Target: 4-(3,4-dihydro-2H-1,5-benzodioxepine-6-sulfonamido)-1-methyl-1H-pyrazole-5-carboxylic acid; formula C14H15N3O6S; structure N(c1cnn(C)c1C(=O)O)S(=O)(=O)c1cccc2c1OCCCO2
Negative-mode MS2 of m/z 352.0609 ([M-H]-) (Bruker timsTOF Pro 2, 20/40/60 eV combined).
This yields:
strong (>30%): 123.0085 249.0218 267.0324 308.0715 [C13H14N3O4S-] 352.0613 [C14H14N3O6S-]
medium (5-30%): 95.0143 149.0608 [C9H9O2-] 150.0577 184.0516 213.0229 [C9H9O4S-] 248.0142 [C10H6N3O3S-]
weak (<5%): 92.0271 [C4H2N3-]
